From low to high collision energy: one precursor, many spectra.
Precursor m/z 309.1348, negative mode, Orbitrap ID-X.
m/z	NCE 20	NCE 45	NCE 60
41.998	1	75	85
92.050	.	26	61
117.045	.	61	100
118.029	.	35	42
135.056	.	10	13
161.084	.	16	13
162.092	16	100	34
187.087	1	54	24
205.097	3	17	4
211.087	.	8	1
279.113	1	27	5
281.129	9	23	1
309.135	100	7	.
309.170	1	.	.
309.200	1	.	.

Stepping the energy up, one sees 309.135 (C17H17N4O2-) lose its lead to 117.045 (C7H5N2-).
Adduct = [M-H]-
Fragments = 205.097 C11H13N2O2-; 187.087 C11H11N2O-; 162.092 C10H12NO-; 135.056 C7H7N2O-; 118.029 C7H4NO-; 117.045 C7H5N2-; 92.050 C6H6N-; 41.998 CNO-
Formula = C17H18N4O2
Smiles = n1cccc(C=NNC(=O)c2ccc(NC(=O)CCC)cc2)c1
